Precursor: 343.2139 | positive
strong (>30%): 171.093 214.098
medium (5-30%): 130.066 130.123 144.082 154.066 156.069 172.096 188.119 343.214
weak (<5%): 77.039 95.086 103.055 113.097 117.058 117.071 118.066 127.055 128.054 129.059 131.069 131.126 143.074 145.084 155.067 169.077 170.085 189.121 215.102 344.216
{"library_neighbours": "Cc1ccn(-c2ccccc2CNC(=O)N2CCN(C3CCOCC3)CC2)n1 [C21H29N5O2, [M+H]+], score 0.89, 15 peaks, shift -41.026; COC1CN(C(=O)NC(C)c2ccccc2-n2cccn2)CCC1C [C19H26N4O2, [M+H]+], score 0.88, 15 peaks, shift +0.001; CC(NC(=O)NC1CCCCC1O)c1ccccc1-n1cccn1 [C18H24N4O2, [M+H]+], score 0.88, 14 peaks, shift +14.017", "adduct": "[M+H]+", "formula": "C19H26N4O2", "fragments": "214.098 C12H12N3O+; 171.093 C11H11N2+; 130.123 C7H16NO+", "smiles": "Cc1ccn(-c2ccccc2CNC(=O)NCCC2CCCCO2)n1", "instrument": "Bruker timsTOF Pro 2", "collision_energy": "stepped 20/40/60 eV", "ccs": "183.1"}
